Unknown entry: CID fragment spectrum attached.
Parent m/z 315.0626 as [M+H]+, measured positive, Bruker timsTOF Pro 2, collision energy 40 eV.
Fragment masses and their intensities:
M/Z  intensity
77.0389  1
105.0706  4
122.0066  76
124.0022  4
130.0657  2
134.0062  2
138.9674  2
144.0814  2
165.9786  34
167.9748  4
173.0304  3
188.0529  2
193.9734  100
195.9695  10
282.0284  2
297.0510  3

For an [M+H]+ ion, the uncharged species has mass 315.0626 - 1.0073 = 314.0553 Da.
At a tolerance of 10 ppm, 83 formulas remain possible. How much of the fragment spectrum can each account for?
C9H11F4N4O2P -0.8 ppm, 66%
C10H13F3N2O4S +1.6 ppm, 91%
C16H14N2OS2 +1.8 ppm, 93%
C13H15FN2O2S2 -1.8 ppm, 95%
C8H16ClN4O5P +2.0 ppm, 67%
Result: C16H14N2OS2 (+1.8 ppm, RDBE 11). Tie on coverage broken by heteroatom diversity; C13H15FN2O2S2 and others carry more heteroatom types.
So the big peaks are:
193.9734 C8H4NOS2+, loss of C8H11N
165.9786 C7H4NS2+, loss of C9H11NO
105.0706 C8H9+, loss of C8H6N2OS2
Substructures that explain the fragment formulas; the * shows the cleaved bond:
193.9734 *C(=O)c1csc(-c2cccs2)n1
165.9786 *c1csc(-c2cccs2)n1
105.0706 *c1cc(C)ccc1C
ID: c1sc(-c2cccs2)nc1C(=O)Nc1cc(C)ccc1C  FORMULA: C16H14N2OS2
